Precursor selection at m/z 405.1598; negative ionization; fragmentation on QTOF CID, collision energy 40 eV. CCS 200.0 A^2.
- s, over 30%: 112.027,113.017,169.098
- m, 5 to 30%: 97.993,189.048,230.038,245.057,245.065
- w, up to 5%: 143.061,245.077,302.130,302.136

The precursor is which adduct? [M+HCOO]-. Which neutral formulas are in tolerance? C18H24N4O2S (-1.1 ppm), C11H29N4O5PS (+5.5 ppm), C14H24N4O7 (-8.1 ppm), C13H30ClN2O5P (+9.7 ppm); 75 CHNOPSFCl formulas within 10 ppm. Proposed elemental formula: C18H24N4O2S. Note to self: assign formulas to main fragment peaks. 230.038 C11H8N3OS-; 189.048 C10H9N2S-; 169.098 C8H13N2O2-; 113.017 C4H5N2S-; 112.027 C4H4N2O2-. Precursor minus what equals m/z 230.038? C8H17NO3. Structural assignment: CNC(=O)CN(CC(C)C)C(=O)c1cccc(-n2ccnc2SC)c1.
